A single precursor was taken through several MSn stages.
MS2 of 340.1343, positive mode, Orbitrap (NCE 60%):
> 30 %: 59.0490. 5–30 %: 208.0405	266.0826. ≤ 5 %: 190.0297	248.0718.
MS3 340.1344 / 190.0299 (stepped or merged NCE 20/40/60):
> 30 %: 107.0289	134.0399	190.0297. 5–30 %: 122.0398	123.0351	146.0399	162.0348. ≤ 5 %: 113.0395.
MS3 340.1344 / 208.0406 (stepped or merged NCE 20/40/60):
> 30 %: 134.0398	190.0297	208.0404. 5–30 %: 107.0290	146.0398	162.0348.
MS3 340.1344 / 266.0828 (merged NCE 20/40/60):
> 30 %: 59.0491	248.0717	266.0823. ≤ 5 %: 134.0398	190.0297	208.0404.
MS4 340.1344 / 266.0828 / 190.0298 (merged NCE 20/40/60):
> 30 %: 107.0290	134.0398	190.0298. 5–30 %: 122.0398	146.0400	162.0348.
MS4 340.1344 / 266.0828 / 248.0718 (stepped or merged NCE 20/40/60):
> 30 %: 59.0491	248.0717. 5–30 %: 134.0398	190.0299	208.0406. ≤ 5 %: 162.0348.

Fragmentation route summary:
C20H19FNO3+, minus C10H14O gives C10H5FNO2+
What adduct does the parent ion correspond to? [M+H]+. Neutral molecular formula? C20H18FNO3. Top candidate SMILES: COCCn1cc(C(=O)c2ccc(C)cc2)c(=O)c2cc(F)ccc21.
